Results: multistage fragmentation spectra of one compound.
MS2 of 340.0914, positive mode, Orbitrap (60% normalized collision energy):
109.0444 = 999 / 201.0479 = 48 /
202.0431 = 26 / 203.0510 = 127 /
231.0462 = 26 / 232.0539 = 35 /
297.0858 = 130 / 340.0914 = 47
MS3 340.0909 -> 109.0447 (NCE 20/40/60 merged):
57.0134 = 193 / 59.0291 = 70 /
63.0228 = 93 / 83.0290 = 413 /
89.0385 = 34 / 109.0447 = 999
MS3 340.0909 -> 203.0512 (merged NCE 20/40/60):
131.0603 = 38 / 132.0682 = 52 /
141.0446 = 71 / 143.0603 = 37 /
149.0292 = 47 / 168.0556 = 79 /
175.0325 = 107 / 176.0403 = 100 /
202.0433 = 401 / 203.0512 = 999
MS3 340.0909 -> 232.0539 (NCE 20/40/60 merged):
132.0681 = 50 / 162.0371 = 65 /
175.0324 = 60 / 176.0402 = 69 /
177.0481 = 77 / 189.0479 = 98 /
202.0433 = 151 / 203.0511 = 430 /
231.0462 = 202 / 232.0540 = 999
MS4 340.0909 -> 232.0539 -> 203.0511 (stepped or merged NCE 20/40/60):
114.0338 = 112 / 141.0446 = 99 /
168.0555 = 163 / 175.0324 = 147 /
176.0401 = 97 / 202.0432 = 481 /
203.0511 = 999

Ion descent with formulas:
C18H15FN3OS+ -(C11H9N3OS)-> C7H6F+
C18H15FN3OS+ -(C8H6FO)-> C10H9N3S+
C18H15FN3OS+ -(C7H5F)-> C11H10N3OS+ -(CHO)-> C10H9N3S+
{"adduct": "[M+H]+", "formula": "C18H14FN3OS", "smiles": "Cc1cc(C)c2c(n1)sc1c(=O)n(Cc3ccc(F)cc3)cnc12"}
